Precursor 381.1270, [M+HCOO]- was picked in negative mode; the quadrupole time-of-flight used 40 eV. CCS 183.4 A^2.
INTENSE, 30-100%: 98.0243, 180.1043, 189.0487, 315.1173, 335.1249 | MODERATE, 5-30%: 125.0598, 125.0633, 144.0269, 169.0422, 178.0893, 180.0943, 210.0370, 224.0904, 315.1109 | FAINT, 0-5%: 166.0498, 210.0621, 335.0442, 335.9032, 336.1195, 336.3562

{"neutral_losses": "CH2O2 (formic acid from the adduct) to 335.1249", "formula": "C14H19F3N2O4", "smiles": "O=C(O)C1CCC(NC(=O)C2CC(=O)N(CC(F)(F)F)C2)CC1"}
